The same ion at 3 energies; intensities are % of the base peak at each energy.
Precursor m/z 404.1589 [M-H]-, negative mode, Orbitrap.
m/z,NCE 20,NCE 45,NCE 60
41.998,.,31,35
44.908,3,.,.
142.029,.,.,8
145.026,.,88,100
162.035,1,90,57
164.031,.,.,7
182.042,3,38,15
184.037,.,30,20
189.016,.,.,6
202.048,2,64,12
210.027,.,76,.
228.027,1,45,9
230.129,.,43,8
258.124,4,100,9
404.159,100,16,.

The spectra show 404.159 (C21H21F3N3O2-) as the strongest signal at low energy, with 145.026 (C7H4F3-) taking its place at high energy.
Q: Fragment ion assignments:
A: 258.124 C14H16N3O2-, 230.129 C13H16N3O-, 184.037 C9H5F3N-, 145.026 C7H4F3-, 41.998 CNO-
Q: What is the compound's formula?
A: C21H22F3N3O2
Q: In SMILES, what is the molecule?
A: O=C(CNC(=O)c1cccc(C(F)(F)F)c1)NC1CCN(Cc2ccccc2)C1
